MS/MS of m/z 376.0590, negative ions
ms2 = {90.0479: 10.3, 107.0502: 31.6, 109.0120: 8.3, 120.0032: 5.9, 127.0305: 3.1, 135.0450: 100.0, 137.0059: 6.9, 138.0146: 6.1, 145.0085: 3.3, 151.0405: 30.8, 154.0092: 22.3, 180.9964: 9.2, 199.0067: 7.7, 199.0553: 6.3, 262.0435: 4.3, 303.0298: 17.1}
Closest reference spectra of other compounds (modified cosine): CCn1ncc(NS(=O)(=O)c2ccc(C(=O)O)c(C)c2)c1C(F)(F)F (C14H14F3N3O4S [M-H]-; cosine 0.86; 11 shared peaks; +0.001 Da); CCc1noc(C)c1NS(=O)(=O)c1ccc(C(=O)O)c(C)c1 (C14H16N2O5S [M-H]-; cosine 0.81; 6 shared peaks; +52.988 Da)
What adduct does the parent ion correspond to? [M-H]-
What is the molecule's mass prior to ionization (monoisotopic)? 377.0657
What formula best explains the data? C14H14F3N3O4S
Precursor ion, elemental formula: C14H13F3N3O4S-
What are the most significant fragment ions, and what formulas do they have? 180.9964 C8H5O3S-; 135.0450 C8H7O2-; 107.0502 C7H7O-
Identify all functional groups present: carboxylic acid; sulfonamide; benzene ring; pyrazole; trifluoromethyl
Annotated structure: C(F)(F)(F)c1c(NS(=O)(=O)c2ccc(C(=O)O)cc2C)cnn1CC
Instrument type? Bruker timsTOF Pro 2
Which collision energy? 60 eV
CCS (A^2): 176.2
